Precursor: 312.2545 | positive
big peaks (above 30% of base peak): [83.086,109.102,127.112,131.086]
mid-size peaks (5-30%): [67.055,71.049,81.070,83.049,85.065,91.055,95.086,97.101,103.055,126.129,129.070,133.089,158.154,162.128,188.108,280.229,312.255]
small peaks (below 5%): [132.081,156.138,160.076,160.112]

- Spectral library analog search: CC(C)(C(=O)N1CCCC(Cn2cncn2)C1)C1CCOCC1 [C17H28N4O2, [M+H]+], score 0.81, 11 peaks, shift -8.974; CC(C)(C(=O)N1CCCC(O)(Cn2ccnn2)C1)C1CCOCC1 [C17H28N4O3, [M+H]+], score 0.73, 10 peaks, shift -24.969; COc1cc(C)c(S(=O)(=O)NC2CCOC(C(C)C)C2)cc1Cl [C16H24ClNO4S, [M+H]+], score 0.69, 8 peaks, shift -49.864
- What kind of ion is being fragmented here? [M+H]+
- what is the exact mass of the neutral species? 311.2460
- From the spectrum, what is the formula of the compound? C18H33NO3
- Count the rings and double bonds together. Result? 3
- Annotation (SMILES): COCCC1CCCCN(C(=O)C(C)(C)C2CCOCC2)C1
- Name: 1-[3-(2-methoxyethyl)azepan-1-yl]-2-methyl-2-(oxan-4-yl)propan-1-one
- Instrument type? Bruker timsTOF Pro 2
- CE: 40 eV
- CCS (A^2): 175.1
